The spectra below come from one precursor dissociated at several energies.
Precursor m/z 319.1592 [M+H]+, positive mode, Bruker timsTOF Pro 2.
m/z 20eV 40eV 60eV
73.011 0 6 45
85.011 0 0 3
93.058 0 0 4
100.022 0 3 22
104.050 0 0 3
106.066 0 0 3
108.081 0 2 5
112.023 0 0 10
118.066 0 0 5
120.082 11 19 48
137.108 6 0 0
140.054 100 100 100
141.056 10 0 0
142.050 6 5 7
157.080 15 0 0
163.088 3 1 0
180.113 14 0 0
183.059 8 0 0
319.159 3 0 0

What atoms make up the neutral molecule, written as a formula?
C16H22N4OS
What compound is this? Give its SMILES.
c1nc(C(C)(C)NC(=O)NCC(C)c2ccncc2)sc1C
Title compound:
3-[2-(5-methyl-1,3-thiazol-2-yl)propan-2-yl]-1-[2-(pyridin-4-yl)propyl]urea
